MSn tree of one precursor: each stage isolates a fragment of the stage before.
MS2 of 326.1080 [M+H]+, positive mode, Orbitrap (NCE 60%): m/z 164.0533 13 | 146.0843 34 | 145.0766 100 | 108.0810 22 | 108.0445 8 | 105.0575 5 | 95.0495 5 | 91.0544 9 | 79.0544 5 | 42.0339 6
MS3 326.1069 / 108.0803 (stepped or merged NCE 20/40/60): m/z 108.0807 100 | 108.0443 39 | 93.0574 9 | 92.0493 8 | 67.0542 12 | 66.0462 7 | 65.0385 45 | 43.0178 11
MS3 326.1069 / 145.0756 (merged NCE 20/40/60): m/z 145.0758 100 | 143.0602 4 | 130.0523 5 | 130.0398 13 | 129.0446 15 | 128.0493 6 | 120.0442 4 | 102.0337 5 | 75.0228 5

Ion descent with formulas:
C16H16N5OS+, minus C9H6N4OS gives C7H10N+
Question: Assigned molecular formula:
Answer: C16H15N5OS
Question: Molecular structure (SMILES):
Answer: n1nc2sc(-c3cccc(N(C)C)c3)nn2c1-c1ccoc1C
